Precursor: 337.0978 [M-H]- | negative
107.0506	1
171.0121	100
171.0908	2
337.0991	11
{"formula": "C14H18N4O4S", "groups": "amide; methoxy; sulfonamide; benzene ring; pyrazole", "smiles": "COc1ccc(S(=O)(=O)Nc2c(C(C)C)n[nH]c2C(N)=O)cc1", "instrument": "Bruker timsTOF Pro 2", "collision_energy": "20 eV", "ccs": "174.7"}
